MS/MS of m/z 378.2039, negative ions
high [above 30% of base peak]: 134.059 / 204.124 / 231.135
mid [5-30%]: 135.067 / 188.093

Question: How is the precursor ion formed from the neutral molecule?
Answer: [M-H]-
Question: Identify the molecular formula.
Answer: C20H25N7O
Question: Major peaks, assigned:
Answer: 231.135 C11H15N6-; 204.124 C10H14N5-; 134.059 C6H6N4-
Question: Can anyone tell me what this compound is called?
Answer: 4-{3-ETHYL-[1,2,4]TRIAZOLO[4,3-B]PYRIDAZIN-7-YL}-N-(4-ETHYLPHENYL)PIPERAZINE-1-CARBOXAMIDE
Question: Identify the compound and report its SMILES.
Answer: CCc1ccc(NC(=O)N2CCN(c3cnn4c(CC)nnc4c3)CC2)cc1
Question: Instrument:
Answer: Orbitrap ID-X
Question: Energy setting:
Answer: NCE 30
